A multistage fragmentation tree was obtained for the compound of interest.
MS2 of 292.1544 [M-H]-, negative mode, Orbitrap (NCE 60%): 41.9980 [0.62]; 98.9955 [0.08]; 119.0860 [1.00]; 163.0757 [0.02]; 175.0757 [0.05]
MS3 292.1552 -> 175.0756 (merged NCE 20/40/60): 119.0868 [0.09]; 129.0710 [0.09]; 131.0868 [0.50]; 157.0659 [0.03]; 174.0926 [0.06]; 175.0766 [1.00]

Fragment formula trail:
C16H22NO4- -(C5H11NO2)-> C11H11O2-
Formula	C16H23NO4
Smiles	Cc1cccc(C)c1CC(NC(=O)OC(C)(C)C)C(=O)O
